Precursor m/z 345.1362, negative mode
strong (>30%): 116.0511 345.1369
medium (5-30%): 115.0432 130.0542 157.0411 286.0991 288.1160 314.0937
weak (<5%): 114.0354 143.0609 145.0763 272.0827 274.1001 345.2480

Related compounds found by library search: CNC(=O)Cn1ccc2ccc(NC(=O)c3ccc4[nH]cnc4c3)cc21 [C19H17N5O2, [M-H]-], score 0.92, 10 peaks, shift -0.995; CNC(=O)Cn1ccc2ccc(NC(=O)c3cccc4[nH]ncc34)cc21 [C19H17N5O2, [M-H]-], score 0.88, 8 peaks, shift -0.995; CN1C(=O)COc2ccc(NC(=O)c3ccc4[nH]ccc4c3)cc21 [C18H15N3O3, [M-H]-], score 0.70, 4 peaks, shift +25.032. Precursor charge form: [M-H]-. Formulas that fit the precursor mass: C20H18N4O2 (+1.4 ppm), C18H23N2O3P (-3.3 ppm), C19H22O6 (+5.3 ppm), C11H21F3N4O5 (-8.5 ppm), C8H15F5N10 (+9.7 ppm); 72 CHNOPSFCl formulas within 10 ppm. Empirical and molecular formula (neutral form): C20H18N4O2. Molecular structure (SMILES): CNC(=O)Cn1ccc2ccc(NC(=O)c3ccc4cc[nH]c4c3)cc21. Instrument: Bruker timsTOF Pro 2. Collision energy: stepped 20/40/60 eV. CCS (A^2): 177.4.
